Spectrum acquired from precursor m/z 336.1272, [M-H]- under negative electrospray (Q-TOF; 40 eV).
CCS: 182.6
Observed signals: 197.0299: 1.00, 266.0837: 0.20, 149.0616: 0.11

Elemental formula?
C17H23NO4S
Inferred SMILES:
CC1Cc2cc(S(=O)(=O)NC3C4CCOC4C3(C)C)ccc2O1
